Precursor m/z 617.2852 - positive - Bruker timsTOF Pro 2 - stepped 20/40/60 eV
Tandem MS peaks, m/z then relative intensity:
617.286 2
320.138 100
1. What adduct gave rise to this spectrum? [2M+Na]+
2. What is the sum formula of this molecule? C17H19N3O2
3. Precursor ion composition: C34H38N6NaO4+
4. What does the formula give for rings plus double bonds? 10
